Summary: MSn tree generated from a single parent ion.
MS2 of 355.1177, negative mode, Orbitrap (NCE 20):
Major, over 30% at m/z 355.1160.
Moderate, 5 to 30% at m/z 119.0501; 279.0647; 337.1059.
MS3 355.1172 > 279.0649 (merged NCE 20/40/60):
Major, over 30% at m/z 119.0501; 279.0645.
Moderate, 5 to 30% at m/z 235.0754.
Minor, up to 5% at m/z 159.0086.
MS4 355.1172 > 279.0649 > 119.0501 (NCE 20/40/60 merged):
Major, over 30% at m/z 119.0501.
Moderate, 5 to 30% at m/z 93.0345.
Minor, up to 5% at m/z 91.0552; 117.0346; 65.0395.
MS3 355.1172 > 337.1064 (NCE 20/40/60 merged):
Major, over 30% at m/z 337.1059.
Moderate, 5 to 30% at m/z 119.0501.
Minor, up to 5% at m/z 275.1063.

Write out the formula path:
C20H19O6- -(C3H8O2)-> C17H11O4- -(C9H4O3)-> C8H7O-
C20H19O6- -(H2O)-> C20H17O5-
1. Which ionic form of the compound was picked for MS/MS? [M-H]-
2. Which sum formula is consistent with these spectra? C20H20O6
3. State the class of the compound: Flavans
4. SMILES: CC(C)(O)C1Oc2cc3c(cc2C1O)C(=O)CC(c1ccc(O)cc1)O3
